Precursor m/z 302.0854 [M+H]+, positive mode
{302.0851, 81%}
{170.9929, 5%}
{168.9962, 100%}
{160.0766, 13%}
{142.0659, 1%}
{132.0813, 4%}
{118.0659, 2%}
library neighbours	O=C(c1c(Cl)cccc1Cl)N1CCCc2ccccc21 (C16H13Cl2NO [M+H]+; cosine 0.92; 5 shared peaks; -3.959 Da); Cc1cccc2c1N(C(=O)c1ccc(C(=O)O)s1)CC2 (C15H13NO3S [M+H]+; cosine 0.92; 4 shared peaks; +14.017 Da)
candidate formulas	C10H21Cl2N3OS (-0.4 ppm), C8H17ClFN5O2S (+1.9 ppm), C16H15NO3S (+2.9 ppm), C9H12FN7O2S (+8.0 ppm); 44 CHNOPSFCl formulas within 10 ppm
formula	C16H15NO3S
rdbe	10
smiles	COC(=O)c1ccc(C(=O)N2c3ccccc3CC2C)s1
instrument	Bruker timsTOF Pro 2
collision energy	20 eV
ccs	167.8
